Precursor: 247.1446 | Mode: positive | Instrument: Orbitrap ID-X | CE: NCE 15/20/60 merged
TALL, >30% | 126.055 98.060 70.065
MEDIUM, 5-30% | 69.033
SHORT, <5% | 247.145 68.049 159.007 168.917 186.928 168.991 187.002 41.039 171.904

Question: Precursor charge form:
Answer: [M+H]+
Question: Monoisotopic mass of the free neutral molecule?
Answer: 246.1368
Question: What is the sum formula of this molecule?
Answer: C14H18N2O2
Question: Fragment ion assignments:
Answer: 126.055 C6H8NO2+, 98.060 C5H8NO+, 70.065 C4H8N+, 69.033 C4H5O+
Question: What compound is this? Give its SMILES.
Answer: Cc1cccc(C)c1NC(=O)CN1CCCC1=O
Question: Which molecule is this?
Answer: Nefiracetam
